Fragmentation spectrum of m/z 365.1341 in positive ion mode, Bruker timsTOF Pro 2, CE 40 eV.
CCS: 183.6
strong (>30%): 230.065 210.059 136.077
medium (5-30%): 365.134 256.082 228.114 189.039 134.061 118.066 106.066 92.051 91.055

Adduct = [M+H]+
Neutral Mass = 364.1259
Formula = C16H15F3N6O
Precursor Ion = C16H16F3N6O+
Fragments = 256.082 C10H9F3N5+; 230.065 C8H7F3N5+; 189.039 C6H4F3N4+; 136.077 C8H10NO+; 134.061 C8H8NO+
Smiles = Oc1ccccc1N1CCN(c2ccc3nnc(C(F)(F)F)n3n2)CC1
